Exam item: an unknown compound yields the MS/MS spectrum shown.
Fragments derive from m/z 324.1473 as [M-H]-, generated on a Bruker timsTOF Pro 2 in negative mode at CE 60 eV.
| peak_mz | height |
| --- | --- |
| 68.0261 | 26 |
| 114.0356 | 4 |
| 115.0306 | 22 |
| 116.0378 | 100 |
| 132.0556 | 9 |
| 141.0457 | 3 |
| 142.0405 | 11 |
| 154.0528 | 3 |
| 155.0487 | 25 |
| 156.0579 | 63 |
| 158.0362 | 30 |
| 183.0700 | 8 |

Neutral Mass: 325.1539
Precursor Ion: C17H18N5O2-
Fragments: 142.0405 C8H4N3-, 116.0378 C7H4N2-, 115.0306 C7H3N2-, 114.0356 C8H4N-, 68.0261 C2H2N3-
Formula: C17H19N5O2
Rdbe: 11
Groups: amide; benzene ring
Name: 3-(pentan-3-yl)-N-[3-(4H-1,2,4-triazol-4-yl)phenyl]-1,2-oxazole-5-carboxamide
Smiles: CCC(CC)c1cc(C(=O)Nc2cccc(-n3cnnc3)c2)on1
